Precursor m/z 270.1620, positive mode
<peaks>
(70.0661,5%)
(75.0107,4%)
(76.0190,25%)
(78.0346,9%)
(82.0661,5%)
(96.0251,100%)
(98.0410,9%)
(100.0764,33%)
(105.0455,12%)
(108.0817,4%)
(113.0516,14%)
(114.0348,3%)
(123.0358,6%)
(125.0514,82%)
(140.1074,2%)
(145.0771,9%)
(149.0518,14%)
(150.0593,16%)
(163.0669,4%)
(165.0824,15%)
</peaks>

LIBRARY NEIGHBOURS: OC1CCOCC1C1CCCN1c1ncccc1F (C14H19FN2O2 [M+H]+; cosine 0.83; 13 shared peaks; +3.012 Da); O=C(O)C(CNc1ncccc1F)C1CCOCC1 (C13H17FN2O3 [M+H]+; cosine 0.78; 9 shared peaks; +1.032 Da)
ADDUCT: [M+H]+
CANDIDATE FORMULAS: C10H21F2N3O3 (-1.4 ppm), C13H20FN3O2 (+2.9 ppm), C11H25FNO3P (-3.3 ppm), C12H25ClFNO2 (-3.9 ppm), C16H19N3O (+7.1 ppm); 11 CHNOPSFCl formulas within 10 ppm
FORMULA: C13H20FN3O2
FRAGMENTS: 125.0514 C6H6FN2+; 100.0764 C5H10NO+; 96.0251 C5H3FN+
SMILES: CC(O)(CNc1ncccc1F)CN1CCOCC1
INSTRUMENT: Bruker timsTOF Pro 2
COLLISION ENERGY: 60 eV
CCS: 156.0
